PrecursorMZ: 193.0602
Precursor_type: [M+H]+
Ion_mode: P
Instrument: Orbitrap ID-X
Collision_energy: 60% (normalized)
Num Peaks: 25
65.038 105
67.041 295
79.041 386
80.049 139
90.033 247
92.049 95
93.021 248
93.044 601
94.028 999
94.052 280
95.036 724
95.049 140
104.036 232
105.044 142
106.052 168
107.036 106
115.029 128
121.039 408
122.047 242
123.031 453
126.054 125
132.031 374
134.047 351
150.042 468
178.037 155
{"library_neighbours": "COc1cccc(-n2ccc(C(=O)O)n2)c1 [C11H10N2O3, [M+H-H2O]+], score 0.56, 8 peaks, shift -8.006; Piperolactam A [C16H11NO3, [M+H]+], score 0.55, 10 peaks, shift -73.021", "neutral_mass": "192.0535", "formula": "C9H8N2O3", "fragments": "150.042 C7H6N2O2+, 134.047 C7H6N2O+, 132.031 C7H4N2O+", "groups": "carboxylic acid, methoxy, pyridine, pyrazole", "smiles": "COc1cccc2c(C(=O)O)cnn12"}
